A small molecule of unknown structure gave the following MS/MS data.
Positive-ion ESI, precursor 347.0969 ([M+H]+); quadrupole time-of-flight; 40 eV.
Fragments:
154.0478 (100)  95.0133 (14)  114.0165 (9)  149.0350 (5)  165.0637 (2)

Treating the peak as [M+H]+ leaves a neutral of 347.0969 - 1.0073 = 346.0896 Da.
For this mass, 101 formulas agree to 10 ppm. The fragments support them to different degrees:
C14H17F2N2O4P +0.6 ppm, 100%
C13H13F3N4O4 +2.1 ppm, 100%
C10H15ClN8O4 -2.5 ppm, 100%
C11H10N10O4 +2.8 ppm, 100%
Fragment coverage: C13H13F3N4O4 equals C11H10N10O4. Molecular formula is C13H13F3N4O4 (+2.1 ppm, RDBE 8).
With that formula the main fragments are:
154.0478 C5H7F3NO+, loss of C8H7N3O3
149.0350 C7H5N2O2+, loss of C6H9F3N2O2
114.0165 C2H3F3NO+, loss of C11H11N3O3
95.0133 C5H3O2+, loss of C8H11F3N4O2
With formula C13H13F3N4O4, the structure that explains the spectrum is CC(C)(NC(=O)C(F)(F)F)C(=O)NCc1noc(-c2ccco2)n1.
